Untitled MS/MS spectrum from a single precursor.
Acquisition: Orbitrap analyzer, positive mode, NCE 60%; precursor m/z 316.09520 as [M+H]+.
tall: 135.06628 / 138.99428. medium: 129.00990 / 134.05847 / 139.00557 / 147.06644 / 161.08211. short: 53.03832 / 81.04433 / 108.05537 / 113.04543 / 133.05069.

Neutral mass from [M+H]+: 316.09520 - 1.0073 = 315.0879 Da.
Of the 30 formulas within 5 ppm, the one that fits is C15H14ClN5O (-2.4 ppm, RDBE 11).
Main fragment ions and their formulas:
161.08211 C8H9N4+, loss of C7H6ClNO
147.06644 C7H7N4+, loss of C8H8ClNO
138.99428 C7H4ClO+, loss of C8H11N5
135.06628 C6H7N4+, loss of C9H8ClNO
134.05847 C6H6N4+, loss of C9H9ClNO
For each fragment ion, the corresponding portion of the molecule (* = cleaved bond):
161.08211 *CCCc1cnc2ncnn2c1
147.06644 *CCc1cnc2ncnn2c1
138.99428 *C(=O)c1cccc(Cl)c1
135.06628 *Cc1cnc2ncnn2c1
Annotation: O=C(NCCCc1cnc2ncnn2c1)c1cccc(Cl)c1, C15H14ClN5O
